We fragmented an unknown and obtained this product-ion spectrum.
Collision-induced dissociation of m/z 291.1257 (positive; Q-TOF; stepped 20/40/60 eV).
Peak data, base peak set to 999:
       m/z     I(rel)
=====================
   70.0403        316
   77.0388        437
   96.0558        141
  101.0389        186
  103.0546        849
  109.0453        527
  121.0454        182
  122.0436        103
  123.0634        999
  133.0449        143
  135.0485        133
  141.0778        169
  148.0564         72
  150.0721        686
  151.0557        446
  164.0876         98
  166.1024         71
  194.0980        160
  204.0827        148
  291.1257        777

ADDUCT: [M+H]+
NEUTRAL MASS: 290.1179
PRECURSOR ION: C14H16FN4O2+
FRAGMENTS: 151.0557 C9H8FO+, 150.0721 C9H9FN+, 121.0454 C8H6F+, 109.0453 C7H6F+, 103.0546 C8H7+, 101.0389 C8H5+, 77.0388 C6H5+, 70.0403 C2H4N3+
DIAGNOSTIC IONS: 109.0453 = fluorobenzyl; 77.0388 = phenyl
FORMULA: C14H15FN4O2
RDBE: 9
GROUPS: amide; benzene ring; aryl fluoride
SMILES: C(=O)(NC1(c2ccccc2F)COC1)C(C)n1cncn1
